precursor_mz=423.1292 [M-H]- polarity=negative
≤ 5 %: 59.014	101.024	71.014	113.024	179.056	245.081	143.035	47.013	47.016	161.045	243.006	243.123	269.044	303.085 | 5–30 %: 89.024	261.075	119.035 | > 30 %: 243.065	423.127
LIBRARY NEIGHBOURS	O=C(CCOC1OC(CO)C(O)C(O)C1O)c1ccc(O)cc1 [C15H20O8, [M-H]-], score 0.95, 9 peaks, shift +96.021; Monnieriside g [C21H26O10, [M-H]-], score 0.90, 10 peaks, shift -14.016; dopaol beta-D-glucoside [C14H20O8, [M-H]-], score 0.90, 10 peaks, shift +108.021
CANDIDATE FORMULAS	C20H24O10 (-1.1 ppm), C12H26ClFN4O9 (-1.8 ppm), C23H25N2O2PS (-2.3 ppm); 111 CHNOPSFCl formulas within 5 ppm
FORMULA	C20H24O10
FRAGMENTS	261.075 C14H13O5-, 243.065 C14H11O4-, 89.024 C3H5O3-
NEUTRAL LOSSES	C6H10O5 (an anhydrohexose) to 261.075; C6H12O6 (a hexose) to 243.065
RDBE	9
CLASS	Furanocoumarins
GROUPS	phenol, alcohol, glycoside, benzene ring
SMILES	CC(C)(OC1OC(CO)C(O)C(O)C1O)C1Cc2cc3ccc(=O)oc3c(O)c2O1
NAME	Isorutarin
MAIN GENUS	Ruta
INSTRUMENT	Orbitrap ID-X
COLLISION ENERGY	NCE 20%
